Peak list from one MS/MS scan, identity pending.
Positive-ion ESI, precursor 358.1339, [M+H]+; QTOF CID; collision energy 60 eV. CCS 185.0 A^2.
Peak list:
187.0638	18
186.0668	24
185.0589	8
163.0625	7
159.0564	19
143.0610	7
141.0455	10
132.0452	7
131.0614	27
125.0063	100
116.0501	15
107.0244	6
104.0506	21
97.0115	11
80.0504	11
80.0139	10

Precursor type [M+H]+; M(neutral) = 358.1339 - 1.0073 = 357.1266 Da.
Of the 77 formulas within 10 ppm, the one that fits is C17H19N5O2S (+1.9 ppm, RDBE 11).
Reading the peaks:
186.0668 C10H8N3O+, loss of C7H12N2OS
163.0625 C7H7N4O+, loss of C10H13NOS
125.0063 C6H5OS+, loss of C11H15N5O
97.0115 C5H5S+, loss of C12H15N5O2
80.0504 C5H6N+, loss of C12H14N4O2S
Product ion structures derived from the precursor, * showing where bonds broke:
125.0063 *C(=O)c1ccc(C)s1
97.0115 *c1ccc(C)s1
80.0504 *C1CCN(*)CC1
Output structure Cc1ccc(C(=O)NC2CCN(c3ncnc4onc(C)c34)CC2)s1, formula C17H19N5O2S.
